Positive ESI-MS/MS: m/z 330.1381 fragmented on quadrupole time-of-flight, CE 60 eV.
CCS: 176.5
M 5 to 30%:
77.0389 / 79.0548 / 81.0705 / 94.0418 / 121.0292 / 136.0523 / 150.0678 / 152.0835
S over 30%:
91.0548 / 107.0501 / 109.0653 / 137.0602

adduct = [M+H]+
formula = C15H23NO5S
groups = amide, methoxy, benzene ring
smiles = COc1cc(C)c(S(=O)(=O)CC(=O)N(C)C(C)C)cc1OC
